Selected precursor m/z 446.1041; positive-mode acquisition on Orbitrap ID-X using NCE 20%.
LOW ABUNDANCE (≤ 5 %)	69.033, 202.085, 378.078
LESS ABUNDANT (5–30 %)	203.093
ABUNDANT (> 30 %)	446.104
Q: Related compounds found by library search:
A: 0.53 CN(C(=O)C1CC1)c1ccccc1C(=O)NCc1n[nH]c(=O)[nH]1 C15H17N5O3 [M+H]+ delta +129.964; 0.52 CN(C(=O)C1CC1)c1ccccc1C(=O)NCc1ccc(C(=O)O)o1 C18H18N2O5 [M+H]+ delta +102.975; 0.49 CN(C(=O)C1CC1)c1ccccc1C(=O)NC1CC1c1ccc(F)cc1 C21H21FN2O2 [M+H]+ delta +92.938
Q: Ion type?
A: [M+H]+
Q: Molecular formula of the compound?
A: C20H20ClN5O3S
Q: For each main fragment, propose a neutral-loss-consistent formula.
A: 378.078 C16H17ClN5O2S+; 203.093 C10H11N4O+
Q: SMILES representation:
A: O=S(=O)(c1cccc(Cl)c1)N1CCN(c2ccc(-c3noc(C4CC4)n3)cn2)CC1
